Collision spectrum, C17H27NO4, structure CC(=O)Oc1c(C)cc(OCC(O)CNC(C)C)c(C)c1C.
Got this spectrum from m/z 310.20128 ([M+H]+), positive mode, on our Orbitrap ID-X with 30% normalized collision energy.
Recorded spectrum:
191.10665 100
116.10698 89
310.20146 74
72.08068 64
98.09639 55
233.11723 38
74.05993 37
56.04945 31
207.10169 18
58.06509 17
165.09108 17
268.15438 12
86.09628 8
135.08045 5
153.09098 5
173.09632 5
